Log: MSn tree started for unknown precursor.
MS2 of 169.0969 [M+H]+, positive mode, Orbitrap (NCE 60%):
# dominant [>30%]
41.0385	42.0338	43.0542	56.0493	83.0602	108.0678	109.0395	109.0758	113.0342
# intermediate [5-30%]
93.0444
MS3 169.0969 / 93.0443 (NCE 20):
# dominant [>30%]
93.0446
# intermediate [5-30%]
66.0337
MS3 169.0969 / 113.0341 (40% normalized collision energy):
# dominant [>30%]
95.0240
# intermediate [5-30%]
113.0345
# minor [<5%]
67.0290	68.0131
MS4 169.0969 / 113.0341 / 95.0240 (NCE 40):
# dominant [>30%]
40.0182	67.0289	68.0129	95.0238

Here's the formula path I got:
C8H13N2O2+, minus C3H8O2 gives C5H5N2+
C8H13N2O2+, minus C4H8 gives C4H5N2O2+, minus H2O gives C4H3N2O+
1. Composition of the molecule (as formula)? C8H12N2O2
2. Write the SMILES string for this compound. Cc1[nH]nc(C(C)C)c1C(=O)O
